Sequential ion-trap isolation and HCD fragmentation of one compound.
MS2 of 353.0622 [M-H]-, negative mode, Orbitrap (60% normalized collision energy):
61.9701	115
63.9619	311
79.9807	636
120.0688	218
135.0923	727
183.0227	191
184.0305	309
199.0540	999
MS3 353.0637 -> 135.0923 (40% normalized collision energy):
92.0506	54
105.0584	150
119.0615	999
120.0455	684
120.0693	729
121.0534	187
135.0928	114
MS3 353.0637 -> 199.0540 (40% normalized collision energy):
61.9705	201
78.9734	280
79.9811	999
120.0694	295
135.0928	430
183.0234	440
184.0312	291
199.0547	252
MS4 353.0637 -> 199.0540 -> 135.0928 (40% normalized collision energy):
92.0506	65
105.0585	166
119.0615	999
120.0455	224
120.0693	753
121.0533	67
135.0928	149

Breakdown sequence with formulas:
C15H17N2O4S2- -(C7H6O2S)-> C8H11N2O2S-
Question: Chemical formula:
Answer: C15H18N2O4S2
Question: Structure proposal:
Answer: CN(C)c1cccc(S(=O)(=O)NC(CC(=O)O)c2cccs2)c1
